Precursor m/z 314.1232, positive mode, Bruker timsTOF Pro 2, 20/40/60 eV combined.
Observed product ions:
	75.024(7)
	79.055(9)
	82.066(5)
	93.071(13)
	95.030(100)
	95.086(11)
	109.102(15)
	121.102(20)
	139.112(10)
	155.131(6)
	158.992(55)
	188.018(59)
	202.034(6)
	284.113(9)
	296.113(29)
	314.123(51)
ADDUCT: [M+H]+
FORMULA: C15H20FNO3S
RDBE: 6
SMILES: O=S(=O)(c1cccc(F)c1)N1CCC(C2CCCO2)CC1
